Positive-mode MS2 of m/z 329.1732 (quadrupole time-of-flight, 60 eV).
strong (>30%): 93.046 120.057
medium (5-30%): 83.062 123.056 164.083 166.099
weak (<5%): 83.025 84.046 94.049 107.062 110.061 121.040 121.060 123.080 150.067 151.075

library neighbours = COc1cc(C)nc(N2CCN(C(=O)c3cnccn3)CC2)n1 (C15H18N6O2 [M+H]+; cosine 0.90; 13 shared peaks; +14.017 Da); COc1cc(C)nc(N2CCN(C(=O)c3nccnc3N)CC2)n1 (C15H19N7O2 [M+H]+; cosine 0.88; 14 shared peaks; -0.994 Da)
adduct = [M+H]+
formula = C16H20N6O2
smiles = N1(c2nc(C)cc(OC)n2)CCN(C(=O)c2cnc(C)cn2)CC1
